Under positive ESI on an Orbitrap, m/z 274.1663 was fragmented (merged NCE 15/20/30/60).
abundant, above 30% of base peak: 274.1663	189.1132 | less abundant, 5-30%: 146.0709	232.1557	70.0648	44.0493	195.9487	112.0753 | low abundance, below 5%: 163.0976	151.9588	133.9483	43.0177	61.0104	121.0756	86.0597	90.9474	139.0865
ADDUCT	[M+H]+
FORMULA	C14H19N5O
NEUTRAL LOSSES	C2H2O (ketene) to 232.1557
RDBE	8
SMILES	CC(=O)N1CCN(c2ncnc3[nH]c(C)c(C)c23)CC1
